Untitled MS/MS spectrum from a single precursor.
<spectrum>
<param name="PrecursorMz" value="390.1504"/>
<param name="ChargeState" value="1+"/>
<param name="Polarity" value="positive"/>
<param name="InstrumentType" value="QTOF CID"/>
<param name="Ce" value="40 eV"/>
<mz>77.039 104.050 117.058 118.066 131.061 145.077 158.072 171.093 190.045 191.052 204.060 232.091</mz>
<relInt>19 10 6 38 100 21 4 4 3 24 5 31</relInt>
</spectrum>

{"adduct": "[M+H]+", "formula": "C20H19N7S", "smiles": "C=CCn1c(SCc2nnnn2-c2ccccc2)nnc1-c1ccccc1C"}
